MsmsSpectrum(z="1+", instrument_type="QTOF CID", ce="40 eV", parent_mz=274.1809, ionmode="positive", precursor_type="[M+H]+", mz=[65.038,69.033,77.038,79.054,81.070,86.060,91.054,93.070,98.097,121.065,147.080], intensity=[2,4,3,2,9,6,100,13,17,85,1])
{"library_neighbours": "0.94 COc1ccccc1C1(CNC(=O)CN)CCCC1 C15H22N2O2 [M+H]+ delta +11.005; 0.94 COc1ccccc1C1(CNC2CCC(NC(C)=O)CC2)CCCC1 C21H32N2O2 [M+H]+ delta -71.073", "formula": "C17H23NO2", "smiles": "COc1ccccc1C1(CNC(=O)C2CC2)CCCC1"}
